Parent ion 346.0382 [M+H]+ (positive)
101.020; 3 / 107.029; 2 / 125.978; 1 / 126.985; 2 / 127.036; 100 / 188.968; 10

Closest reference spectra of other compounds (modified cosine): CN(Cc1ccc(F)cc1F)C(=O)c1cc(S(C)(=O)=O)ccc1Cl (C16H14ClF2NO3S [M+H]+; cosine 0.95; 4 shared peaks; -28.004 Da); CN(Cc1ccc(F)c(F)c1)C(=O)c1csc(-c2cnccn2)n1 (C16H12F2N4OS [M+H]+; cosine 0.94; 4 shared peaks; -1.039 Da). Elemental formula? C14H13F2NO3S2. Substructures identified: amide, sulfone, benzene ring, thiophene, aryl fluoride. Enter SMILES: CN(Cc1ccc(F)c(F)c1)C(=O)c1sccc1S(C)(=O)=O. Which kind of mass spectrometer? Bruker timsTOF Pro 2. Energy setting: 40 eV. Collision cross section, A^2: 170.1.
